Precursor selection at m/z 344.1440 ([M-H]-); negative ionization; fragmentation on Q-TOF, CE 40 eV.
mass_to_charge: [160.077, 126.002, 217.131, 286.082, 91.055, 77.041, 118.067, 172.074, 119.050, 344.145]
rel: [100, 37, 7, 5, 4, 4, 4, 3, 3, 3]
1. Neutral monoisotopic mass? 345.1511
2. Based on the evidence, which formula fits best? C18H23N3O2S
3. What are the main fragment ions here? 286.082 C15H14N2O2S-; 160.077 C10H10NO-; 126.002 C5H4NOS-; 119.050 C8H7O-; 118.067 C8H8N-; 91.055 C7H7-; 77.041 C6H5-
4. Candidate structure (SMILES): CN(C)CC(NC(=O)CCNC(=O)c1ccsc1)c1ccccc1
